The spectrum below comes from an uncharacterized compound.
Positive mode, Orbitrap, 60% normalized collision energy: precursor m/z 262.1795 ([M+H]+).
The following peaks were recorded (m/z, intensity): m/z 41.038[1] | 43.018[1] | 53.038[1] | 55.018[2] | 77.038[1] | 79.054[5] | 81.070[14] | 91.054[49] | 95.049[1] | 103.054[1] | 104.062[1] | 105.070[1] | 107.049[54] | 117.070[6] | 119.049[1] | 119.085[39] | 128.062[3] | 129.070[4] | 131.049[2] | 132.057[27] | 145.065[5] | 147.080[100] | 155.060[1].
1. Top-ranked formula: C16H23NO2
2. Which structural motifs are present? phenol, alcohol, secondary amine, benzene ring
3. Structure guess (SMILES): c1c(O)ccc2c1C(NC1CCC(O)CC1)CCC2
